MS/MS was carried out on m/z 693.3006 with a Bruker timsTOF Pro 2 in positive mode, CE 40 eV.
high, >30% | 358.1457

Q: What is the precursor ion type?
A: [2M+Na]+
Q: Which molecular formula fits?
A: C18H25NO3S
Q: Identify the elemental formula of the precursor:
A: C36H50N2NaO6S2+
